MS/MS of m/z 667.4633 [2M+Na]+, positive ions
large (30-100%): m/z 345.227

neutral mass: 322.2369
formula: C17H30N4O2
rdbe: 5
instrument: Bruker timsTOF Pro 2
collision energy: stepped 20/40/60 eV
ccs: 254.7
